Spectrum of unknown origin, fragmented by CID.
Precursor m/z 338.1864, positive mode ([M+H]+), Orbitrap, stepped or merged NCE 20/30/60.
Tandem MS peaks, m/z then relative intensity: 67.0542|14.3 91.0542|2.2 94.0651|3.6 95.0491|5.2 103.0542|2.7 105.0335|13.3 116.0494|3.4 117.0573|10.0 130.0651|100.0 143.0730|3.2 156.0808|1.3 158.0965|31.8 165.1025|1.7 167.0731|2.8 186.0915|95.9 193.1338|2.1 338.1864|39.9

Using [M+H]+, the arithmetic 338.1864 - 1.0073 gives 337.1791 Da for M.
15 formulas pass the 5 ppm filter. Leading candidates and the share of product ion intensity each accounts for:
C20H23N3O2 +0.3 ppm, 100%
C15H24ClN7 +2.8 ppm, 93%
C17H24FN3O3 -3.1 ppm, 99%
C18H28NO3P -4.6 ppm, 98%
C13H20FN9O +4.9 ppm, 100%
Rather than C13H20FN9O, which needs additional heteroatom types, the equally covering C20H23N3O2 is selected (+0.3 ppm, RDBE 11).
Here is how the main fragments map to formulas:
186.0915 C12H12NO+, loss of C8H12N2O
158.0965 C11H12N+, loss of C9H12N2O2
130.0651 C9H8N+, loss of C11H16N2O2
117.0573 C8H7N+, loss of C12H17N2O2
105.0335 C7H5O+, loss of C13H19N3O
95.0491 C6H7O+, loss of C14H17N3O
67.0542 C5H7+, loss of C15H17N3O2
Correct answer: CN(CCCc1cc(-c2ccccc2)no1)C(=O)C1(C#N)CCCC1 with formula C20H23N3O2
